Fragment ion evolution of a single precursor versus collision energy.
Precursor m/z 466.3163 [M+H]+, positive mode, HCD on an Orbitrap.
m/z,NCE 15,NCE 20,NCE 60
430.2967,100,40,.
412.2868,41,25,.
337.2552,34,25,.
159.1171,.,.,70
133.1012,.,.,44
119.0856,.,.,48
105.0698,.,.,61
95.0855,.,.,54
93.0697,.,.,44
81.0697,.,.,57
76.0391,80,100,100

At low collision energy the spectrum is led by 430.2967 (C26H40NO4+); at high energy, 76.0391 (C2H6NO2+) takes over.
Q: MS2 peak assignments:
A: 430.2967 C26H40NO4+, 159.1171 C12H15+, 133.1012 C10H13+, 119.0856 C9H11+, 105.0698 C8H9+, 95.0855 C7H11+, 93.0697 C7H9+, 81.0697 C6H9+
Q: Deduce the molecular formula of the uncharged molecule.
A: C26H43NO6
Q: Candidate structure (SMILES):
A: CC(CCC(=O)NCC(=O)O)C1CCC2C3C(O)C(O)C4CC(O)CCC4(C)C3CCC12C
Q: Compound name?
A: Gly-beta-MCA
